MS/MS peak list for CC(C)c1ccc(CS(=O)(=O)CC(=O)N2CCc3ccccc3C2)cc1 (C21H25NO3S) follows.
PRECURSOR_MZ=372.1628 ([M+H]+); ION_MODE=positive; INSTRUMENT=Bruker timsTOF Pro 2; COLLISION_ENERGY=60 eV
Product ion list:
m/z 77.039 | ab 7 | label C6H5+
m/z 79.054 | ab 8 | label C6H7+
m/z 91.054 | ab 31 | label C7H7+
m/z 93.070 | ab 5 | label C7H9+
m/z 103.054 | ab 7 | label C8H7+
m/z 105.070 | ab 100 | label C8H9+
m/z 115.054 | ab 7 | label C9H7+
m/z 117.070 | ab 27 | label C9H9+
m/z 118.078 | ab 26 | label C9H10+
m/z 131.086 | ab 10 | label C10H11+
m/z 132.085 | ab 2
m/z 133.102 | ab 41 | label C10H13+
